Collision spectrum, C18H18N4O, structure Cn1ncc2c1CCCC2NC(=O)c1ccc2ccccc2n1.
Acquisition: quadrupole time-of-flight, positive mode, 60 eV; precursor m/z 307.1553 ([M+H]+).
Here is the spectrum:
+++ [above 30% of base peak] at m/z 135.092 [C8H11N2+] / 94.065 [C6H8N+] / 95.061 [C5H7N2+] / 128.050 [C9H6N+].
++ [5-30%] at m/z 93.057 [C6H7N+] / 77.039 [C6H5+] / 120.068 [C7H8N2+] / 119.061 [C7H7N2+] / 108.081 [C7H10N+] / 91.054 / 178.098 [C9H12N3O+] / 106.065 [C7H8N+] / 133.076 [C8H9N2+] / 80.049 [C5H6N+] / 130.065 [C9H8N+] / 67.054 / 109.079 / 105.044 [C6H5N2+] / 92.049 [C6H6N+] / 118.065 [C8H8N+].
